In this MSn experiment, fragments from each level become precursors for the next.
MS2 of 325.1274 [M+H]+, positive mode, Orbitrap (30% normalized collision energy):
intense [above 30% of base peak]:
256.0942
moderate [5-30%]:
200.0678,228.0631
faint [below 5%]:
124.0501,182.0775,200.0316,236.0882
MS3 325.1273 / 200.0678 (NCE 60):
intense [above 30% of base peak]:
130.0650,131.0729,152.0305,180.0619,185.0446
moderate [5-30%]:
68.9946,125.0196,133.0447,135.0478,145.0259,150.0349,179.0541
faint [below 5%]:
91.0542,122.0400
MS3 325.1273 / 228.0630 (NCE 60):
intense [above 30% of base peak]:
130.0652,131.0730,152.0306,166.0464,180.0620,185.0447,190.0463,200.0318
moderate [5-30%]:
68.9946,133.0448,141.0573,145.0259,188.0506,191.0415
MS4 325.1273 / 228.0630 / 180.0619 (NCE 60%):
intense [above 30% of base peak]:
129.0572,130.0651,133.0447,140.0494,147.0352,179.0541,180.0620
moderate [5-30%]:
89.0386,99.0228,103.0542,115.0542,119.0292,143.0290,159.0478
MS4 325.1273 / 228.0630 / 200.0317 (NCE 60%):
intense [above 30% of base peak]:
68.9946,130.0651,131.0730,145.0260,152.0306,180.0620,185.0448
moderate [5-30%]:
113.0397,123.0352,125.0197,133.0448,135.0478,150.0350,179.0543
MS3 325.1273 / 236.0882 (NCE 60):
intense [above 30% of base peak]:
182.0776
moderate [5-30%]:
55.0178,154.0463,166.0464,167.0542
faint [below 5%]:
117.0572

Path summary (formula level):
C15H16F3N4O+, minus C5H7N3O gives C10H9F3N+
C15H16F3N4O+, minus C4H7N3 gives C11H9F3NO+, minus CHFO gives C10H8F2N+
C15H16F3N4O+, minus C4H7N3 gives C11H9F3NO+, minus C2H4 gives C9H5F3NO+
C15H16F3N4O+, minus C2H4FN3 gives C13H12F2NO+
FORMULA	C15H15F3N4O
SMILES	O=C(CCn1ccnn1)N1CCCc2cc(C(F)(F)F)ccc21
